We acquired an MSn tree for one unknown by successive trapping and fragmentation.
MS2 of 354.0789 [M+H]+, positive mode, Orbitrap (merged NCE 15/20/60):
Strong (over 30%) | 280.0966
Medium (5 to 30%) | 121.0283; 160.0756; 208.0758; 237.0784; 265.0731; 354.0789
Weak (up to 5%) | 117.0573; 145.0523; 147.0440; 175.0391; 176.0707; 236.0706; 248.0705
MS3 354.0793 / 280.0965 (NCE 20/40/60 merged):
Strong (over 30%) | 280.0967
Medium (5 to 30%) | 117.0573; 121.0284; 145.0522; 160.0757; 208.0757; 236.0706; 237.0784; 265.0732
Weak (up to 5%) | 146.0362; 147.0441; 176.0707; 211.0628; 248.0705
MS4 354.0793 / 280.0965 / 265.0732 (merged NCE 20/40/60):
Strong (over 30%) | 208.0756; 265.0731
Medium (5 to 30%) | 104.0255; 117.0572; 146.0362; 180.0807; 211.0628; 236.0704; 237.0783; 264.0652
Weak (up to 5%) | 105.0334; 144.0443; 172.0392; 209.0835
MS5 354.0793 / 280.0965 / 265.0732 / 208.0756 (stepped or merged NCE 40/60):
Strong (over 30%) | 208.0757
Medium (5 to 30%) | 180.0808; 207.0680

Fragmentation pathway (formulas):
C19H16NO4S+, minus C2H2OS gives C17H14NO3+, minus CH3 gives C16H11NO3+
So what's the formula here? C19H15NO4S. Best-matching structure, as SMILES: c1cc(OC)ccc1N1C=C2C(=O)c3ccccc3OC2SCC1=O. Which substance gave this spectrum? 4-(4-methoxyphenyl)-4,11a-dihydro-6H-chromeno[3,2-f][1,4]thiazepine-3,6(2H)-dione.
